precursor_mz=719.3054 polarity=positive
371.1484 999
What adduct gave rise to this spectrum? [2M+Na]+
Anyone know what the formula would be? C20H20N4O2
Proposed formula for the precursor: C40H40N8NaO4+
What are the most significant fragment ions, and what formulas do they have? 371.1484 C20H20N4NaO2+
Rings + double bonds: 13
MS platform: Bruker timsTOF Pro 2
CE: 40 eV
CCS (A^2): 262.5
